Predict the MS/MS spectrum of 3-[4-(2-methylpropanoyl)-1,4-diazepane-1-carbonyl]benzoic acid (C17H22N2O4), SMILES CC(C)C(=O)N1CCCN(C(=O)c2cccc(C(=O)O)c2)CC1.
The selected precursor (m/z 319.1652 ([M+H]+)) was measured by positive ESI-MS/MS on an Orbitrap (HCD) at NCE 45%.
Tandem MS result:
m/z (Th):
43.0542, 58.0651, 99.0916, 133.0284, 149.0233, 206.0813, 249.1237
rel. int.:
6, 5, 4, 34, 100, 38, 9
assignment:
C3H7+, C3H8N+, C5H11N2+, C8H5O2+, C8H5O3+, C11H12NO3+, C13H17N2O3+
